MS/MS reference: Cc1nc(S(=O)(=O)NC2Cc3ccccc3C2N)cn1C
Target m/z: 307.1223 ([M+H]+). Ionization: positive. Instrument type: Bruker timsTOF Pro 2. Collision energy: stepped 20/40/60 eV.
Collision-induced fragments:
97.077 21
103.055 63
127.033 21
130.066 630
131.074 999
143.028 28
145.044 122
161.039 35
226.135 23
290.096 307
